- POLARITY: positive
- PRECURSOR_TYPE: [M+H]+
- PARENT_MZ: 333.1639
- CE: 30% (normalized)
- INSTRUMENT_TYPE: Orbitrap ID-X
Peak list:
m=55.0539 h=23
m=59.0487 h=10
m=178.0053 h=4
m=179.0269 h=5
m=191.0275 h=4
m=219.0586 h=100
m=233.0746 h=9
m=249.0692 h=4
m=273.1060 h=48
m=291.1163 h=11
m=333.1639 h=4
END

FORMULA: C18H24N2O2S
SMILES: CC(C)(C)C1CCc2c(sc(NC(=O)C3CCCO3)c2C#N)C1
